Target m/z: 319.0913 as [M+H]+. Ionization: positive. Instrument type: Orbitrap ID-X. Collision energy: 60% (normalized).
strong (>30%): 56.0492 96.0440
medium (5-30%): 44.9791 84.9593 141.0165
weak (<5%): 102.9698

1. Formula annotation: C16H15FN2O2S
2. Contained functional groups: amide, thioether, benzene ring, pyridine, aryl fluoride
3. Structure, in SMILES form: O=C(CSc1ccc(F)cc1)N1CC(Oc2ccncc2)C1
4. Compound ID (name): 2-[(4-fluorophenyl)sulfanyl]-1-[3-(pyridin-4-yloxy)azetidin-1-yl]ethan-1-one
